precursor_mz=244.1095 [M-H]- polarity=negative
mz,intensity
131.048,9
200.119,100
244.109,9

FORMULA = C13H15N3O2
FRAGMENTS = 200.119 C12H14N3-
NEUTRAL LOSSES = CO2 (carbon dioxide) to 200.119
GROUPS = carboxylic acid, nitrile, pyridine, piperidine
SMILES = CC1CC(C(=O)O)CN(c2cnccc2C#N)C1
INSTRUMENT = Bruker timsTOF Pro 2
COLLISION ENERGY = 20 eV
